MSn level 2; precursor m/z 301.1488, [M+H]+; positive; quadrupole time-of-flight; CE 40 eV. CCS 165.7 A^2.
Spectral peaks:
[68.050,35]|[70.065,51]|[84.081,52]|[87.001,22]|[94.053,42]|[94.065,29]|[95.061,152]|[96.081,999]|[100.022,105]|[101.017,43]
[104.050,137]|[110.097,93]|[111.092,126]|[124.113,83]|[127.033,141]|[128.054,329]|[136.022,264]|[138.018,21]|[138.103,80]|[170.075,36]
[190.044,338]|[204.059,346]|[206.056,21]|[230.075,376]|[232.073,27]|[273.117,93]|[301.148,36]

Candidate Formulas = C11H23F2N2O3P (+0.3 ppm), C16H20N4S (+2.2 ppm), C15H22ClFN2O (+3.5 ppm), C18H21ClN2 (+7.3 ppm), C8H19ClF2N8 (+8.7 ppm); 29 CHNOPSFCl formulas within 10 ppm
Formula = C16H20N4S
Neutral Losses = C4H9N (pyrrolidine) to 230.075
Groups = tertiary amine; benzene ring; pyrrolidine
Smiles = c1ccc(-c2nsc(N3CCC(N4CCCC4)C3)n2)cc1
